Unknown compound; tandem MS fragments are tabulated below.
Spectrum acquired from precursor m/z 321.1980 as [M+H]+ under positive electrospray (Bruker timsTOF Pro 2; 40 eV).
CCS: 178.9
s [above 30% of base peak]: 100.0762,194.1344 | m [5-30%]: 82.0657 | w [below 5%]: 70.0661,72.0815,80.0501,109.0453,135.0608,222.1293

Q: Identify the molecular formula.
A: C18H25FN2O2
Q: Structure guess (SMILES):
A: O1CCNC(C(=O)N2CCC(Cc3ccccc3F)CC2)C1C
